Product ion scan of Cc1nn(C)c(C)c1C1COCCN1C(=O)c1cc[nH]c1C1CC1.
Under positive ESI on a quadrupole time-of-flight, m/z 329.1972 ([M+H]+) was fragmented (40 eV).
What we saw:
# intense, 30-100%
106.0660 134.0608
# moderate, 5-30%
79.0553 153.1027 177.1028 216.1498 244.1462
# faint, 0-5%
77.0394 111.0923 123.0922 124.1008 196.1456
CCS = 181.3
